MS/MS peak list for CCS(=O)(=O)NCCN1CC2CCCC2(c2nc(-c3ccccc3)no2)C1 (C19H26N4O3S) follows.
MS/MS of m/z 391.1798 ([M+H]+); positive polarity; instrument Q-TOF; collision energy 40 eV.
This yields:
245.1323:999 110.0969:504 136.0432:379 180.1263:167 165.0696:117 179.1188:105 273.1274:96 136.1124:93 81.0702:66 122.0964:51 282.1602:50 391.1803:44 93.0708:43 268.1452:41 109.0652:38 152.1310:25
CCS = 189.1
